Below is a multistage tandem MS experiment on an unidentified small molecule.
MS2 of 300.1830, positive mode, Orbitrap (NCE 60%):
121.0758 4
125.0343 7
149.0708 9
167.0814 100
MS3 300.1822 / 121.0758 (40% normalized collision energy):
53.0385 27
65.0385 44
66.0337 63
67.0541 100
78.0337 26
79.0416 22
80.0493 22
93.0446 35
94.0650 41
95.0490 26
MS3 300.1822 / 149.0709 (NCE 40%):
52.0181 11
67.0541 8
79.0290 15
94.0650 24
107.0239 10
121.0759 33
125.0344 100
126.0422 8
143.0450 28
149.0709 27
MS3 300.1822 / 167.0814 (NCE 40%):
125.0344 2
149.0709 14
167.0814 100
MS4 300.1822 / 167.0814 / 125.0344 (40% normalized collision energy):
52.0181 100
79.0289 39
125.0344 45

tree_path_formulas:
C16H22N5O+, minus C9H13N3O gives C7H9N2+
C16H22N5O+, minus C8H13N3 gives C8H9N2O+
- Ion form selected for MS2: [M+H]+
- Give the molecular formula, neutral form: C16H21N5O
- Please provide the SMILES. O=C(c1cn2c(n1)CCCC2)N1CCC(c2ccn[nH]2)CC1
